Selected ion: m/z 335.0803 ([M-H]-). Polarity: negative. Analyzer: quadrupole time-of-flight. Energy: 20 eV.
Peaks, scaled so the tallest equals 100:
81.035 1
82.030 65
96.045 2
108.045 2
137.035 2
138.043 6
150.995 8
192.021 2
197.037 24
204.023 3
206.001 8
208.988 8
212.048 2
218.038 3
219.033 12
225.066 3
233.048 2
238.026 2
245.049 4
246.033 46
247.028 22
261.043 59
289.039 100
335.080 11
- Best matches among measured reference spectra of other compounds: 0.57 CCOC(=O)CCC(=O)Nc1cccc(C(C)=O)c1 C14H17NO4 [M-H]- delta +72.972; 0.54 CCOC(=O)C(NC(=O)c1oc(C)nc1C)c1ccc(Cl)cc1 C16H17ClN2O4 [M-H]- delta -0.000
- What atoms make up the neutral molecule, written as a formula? C16H17ClN2O4
- Which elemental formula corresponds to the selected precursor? C16H16ClN2O4-
- Annotate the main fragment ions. 289.039 C14H10ClN2O3-, 261.043 C13H10ClN2O2-, 246.033 C13H9ClNO2-, 197.037 C10H10ClO2-, 82.030 C4H4NO-
- Functional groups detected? ester; amide; benzene ring; aryl chloride
- Annotated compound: ethyl 2-(4-chlorophenyl)-2-[2-(5-methyl-1,2-oxazol-3-yl)acetamido]acetate
- SMILES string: Clc1ccc(C(NC(=O)Cc2cc(C)on2)C(=O)OCC)cc1
